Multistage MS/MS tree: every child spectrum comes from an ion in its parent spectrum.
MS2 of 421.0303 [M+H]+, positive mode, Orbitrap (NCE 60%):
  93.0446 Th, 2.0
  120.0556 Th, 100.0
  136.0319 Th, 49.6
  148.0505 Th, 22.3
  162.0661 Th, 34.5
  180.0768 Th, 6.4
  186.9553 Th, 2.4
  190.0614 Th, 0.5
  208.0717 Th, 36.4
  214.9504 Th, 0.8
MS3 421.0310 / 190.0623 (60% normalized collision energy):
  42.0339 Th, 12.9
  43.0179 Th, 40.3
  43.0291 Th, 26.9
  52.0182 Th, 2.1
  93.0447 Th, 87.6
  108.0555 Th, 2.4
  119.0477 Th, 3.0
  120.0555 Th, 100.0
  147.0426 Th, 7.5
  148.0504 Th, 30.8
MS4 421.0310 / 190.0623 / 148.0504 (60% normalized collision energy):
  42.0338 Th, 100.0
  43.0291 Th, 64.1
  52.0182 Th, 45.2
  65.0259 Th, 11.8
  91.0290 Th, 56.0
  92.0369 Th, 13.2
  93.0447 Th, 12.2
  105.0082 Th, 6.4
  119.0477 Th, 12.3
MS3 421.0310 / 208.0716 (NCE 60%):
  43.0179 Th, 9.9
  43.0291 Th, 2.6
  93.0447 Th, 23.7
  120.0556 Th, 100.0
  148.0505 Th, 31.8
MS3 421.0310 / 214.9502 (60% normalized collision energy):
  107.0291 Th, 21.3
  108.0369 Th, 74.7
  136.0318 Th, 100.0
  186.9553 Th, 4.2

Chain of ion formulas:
C17H15BrFN4O3+, minus C9H10N4O2 gives C8H5BrFO+
Question: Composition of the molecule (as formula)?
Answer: C17H14BrFN4O3
Question: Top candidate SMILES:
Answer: Cc1oc(-c2cnn(C)c2)nc1C(=O)NC1COc2cc(F)c(Br)cc21
